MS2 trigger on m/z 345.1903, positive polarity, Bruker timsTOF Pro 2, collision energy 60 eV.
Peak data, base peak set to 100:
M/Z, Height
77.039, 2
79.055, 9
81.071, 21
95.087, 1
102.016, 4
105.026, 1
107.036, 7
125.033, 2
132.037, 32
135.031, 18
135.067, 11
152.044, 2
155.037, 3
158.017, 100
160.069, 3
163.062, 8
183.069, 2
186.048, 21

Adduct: [M+H]+
Candidate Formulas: C13H24F4N4O2 (-1.5 ppm), C16H23F3N4O (+1.8 ppm), C18H24N4O3 (-5.3 ppm), C9H20F4N10 (+6.3 ppm), C12H30Cl2N6O (-8.1 ppm); 44 CHNOPSFCl formulas within 10 ppm
Formula: C16H23F3N4O
Smiles: c1(NC(=O)NC2CCC3CCCC3C2)cnn(CC)c1C(F)(F)F
Name: 3-[1-ethyl-5-(trifluoromethyl)-1H-pyrazol-4-yl]-1-(octahydro-1H-inden-5-yl)urea
